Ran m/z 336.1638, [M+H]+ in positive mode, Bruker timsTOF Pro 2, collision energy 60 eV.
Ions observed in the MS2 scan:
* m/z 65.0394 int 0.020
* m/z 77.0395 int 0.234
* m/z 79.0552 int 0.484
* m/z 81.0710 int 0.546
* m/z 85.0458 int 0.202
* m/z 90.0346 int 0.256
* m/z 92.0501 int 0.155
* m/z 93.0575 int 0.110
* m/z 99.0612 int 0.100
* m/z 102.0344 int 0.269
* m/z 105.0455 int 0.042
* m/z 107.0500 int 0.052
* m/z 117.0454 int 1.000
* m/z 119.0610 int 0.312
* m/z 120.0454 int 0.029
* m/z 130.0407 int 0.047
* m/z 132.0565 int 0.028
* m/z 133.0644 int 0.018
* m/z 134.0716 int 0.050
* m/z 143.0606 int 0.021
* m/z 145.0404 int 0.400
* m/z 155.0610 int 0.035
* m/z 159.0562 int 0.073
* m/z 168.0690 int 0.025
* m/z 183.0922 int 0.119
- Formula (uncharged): C16H19F2N5O
- Product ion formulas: 107.0500 C7H7O+; 102.0344 C4H5FNO+; 99.0612 C6H8F+; 85.0458 C5H6F+; 81.0710 C6H9+
- Which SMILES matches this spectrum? CCn1nnnc1-c1cccc(NC(=O)CC2CCCC2(F)F)c1
